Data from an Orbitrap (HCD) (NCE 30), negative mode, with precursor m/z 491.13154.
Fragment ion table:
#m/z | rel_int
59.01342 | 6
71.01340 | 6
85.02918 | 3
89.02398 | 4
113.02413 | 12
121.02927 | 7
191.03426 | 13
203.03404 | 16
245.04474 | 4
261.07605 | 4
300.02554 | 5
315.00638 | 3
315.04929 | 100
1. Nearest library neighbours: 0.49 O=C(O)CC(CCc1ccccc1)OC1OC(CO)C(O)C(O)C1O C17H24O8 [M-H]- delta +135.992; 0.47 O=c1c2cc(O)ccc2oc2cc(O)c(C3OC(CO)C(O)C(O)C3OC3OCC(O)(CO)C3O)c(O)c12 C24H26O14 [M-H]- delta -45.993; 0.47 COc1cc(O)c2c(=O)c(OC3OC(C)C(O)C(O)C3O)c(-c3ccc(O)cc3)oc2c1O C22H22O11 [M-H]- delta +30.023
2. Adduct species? [M+Cl]-
3. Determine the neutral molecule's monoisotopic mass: 456.1632
4. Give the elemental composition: C21H28O11
5. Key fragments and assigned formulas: 261.07605 C14H13O5-; 245.04474 C13H9O5-; 203.03404 C11H7O4-; 113.02413 C5H5O3-; 89.02398 C3H5O3-; 85.02918 C4H5O2-; 71.01340 C3H3O2-; 59.01342 C2H3O2-
6. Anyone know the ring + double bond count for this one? 8
